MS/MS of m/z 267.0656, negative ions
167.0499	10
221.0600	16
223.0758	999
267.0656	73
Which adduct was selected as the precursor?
[M-H]-
Candidate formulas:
C11H21ClOS2 (+2.4 ppm), C17H13FS (+2.5 ppm), C16H12O4 (-2.5 ppm), C7H14FN4O4P (-3.0 ppm), C10H21O2PS2 (+3.1 ppm); 17 CHNOPSFCl formulas within 5 ppm
Elemental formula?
C16H12O4
Which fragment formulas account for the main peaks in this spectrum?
223.0758 C15H11O2-
Q: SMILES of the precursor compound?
O=C(O)CCC(=O)c1ccc2oc3ccccc3c2c1
State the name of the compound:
Furobufen
Instrument:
Orbitrap ID-X
CE:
15% (normalized)
